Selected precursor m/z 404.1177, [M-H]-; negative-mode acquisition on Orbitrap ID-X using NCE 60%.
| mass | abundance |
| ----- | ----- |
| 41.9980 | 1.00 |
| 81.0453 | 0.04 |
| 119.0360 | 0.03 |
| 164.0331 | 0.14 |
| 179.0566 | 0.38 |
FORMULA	C18H17F2N5O4
PRECURSOR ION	C18H16F2N5O4-
DIAGNOSTIC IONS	41.9980 = cyanate
SMILES	n1ccn(C)c1C1(CNC(=O)c2ccc(OC3CC3(F)F)cc2)NC(=O)NC1=O
